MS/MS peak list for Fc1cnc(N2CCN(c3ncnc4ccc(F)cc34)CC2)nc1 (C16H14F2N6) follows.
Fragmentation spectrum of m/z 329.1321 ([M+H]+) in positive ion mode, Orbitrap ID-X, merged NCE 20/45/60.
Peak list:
[124.0305,6] (C5H3FN3+) | [140.0618,7] (C6H7FN3+) | [149.0509,6] (C8H6FN2+) | [163.0665,56] |
[166.0774,54] (C8H9FN3+) | [167.0727,9] (C7H8FN4+) | [190.0774,73] (C10H9FN3+) | [329.1321,100] (C16H15F2N6+)
